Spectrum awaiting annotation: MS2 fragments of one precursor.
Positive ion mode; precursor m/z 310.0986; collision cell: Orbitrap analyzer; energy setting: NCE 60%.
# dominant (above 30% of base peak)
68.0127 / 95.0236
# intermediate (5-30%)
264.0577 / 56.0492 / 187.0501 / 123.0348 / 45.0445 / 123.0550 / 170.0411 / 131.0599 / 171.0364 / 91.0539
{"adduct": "[M+H]+", "neutral_mass": "309.0925", "precursor_ion": "C14H14F2N3O3+", "fragments": "264.0577 C12H8F2N3O2+; 170.0411 C8H6F2NO+; 123.0550 C6H7N2O+; 95.0236 C4H3N2O+", "neutral_losses": "C2H6O (ethanol) to 264.0577", "formula": "C14H13F2N3O3", "rdbe": "9", "groups": "amide; benzene ring; pyrimidine", "smiles": "c1c(OCC)ncnc1C(=O)Nc1cccc(OC(F)F)c1"}
